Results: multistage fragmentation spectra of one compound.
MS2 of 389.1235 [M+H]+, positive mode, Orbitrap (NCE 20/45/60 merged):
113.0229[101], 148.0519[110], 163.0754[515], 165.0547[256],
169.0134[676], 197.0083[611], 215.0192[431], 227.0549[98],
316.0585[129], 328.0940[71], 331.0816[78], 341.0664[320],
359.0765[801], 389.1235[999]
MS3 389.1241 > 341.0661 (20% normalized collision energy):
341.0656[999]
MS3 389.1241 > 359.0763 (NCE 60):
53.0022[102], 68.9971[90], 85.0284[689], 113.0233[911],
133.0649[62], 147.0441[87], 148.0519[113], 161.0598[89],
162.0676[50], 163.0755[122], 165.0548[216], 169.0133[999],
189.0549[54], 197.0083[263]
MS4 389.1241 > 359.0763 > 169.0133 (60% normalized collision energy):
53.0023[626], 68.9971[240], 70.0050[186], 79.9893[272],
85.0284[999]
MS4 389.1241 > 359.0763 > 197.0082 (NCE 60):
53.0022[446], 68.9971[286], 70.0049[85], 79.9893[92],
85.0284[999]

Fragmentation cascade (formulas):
C20H21O8+ -(C2H8O)-> C18H13O7+
C20H21O8+ -(C2H6)-> C18H15O8+
{"formula": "C20H20O8", "class": "Flavonoids / O-methylated flavonoids", "smiles": "COc1ccc(-c2cc(=O)c3c(O)c(OC)c(OC)c(OC)c3o2)cc1OC", "name": "Demethylnobiletin"}
